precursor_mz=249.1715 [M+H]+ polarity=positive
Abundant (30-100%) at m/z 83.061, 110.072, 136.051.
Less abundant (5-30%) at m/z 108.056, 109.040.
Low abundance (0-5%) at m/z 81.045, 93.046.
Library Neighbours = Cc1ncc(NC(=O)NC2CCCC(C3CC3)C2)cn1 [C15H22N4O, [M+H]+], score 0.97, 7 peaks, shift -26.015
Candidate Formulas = C13H20N4O (+2.1 ppm), C10H21FN4O2 (-2.5 ppm), C13H28S2 (+4.0 ppm), C11H25N2O2P (-4.6 ppm), C12H25ClN2O (-5.3 ppm); 6 CHNOPSFCl formulas within 10 ppm
Formula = C13H20N4O
Precursor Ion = C13H21N4O+
Fragments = 136.051 C6H6N3O+; 110.072 C5H8N3+; 108.056 C5H6N3+; 83.061 C4H7N2+; 81.045 C4H5N2+
Rdbe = 6
Groups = urea, pyrimidine
Smiles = Cc1ncc(NC(=O)NC(C)(C)C2CCC2)cn1
Name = 3-(2-cyclobutylpropan-2-yl)-1-(2-methylpyrimidin-5-yl)urea
Instrument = Bruker timsTOF Pro 2
Collision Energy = 40 eV
Ccs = 167.5
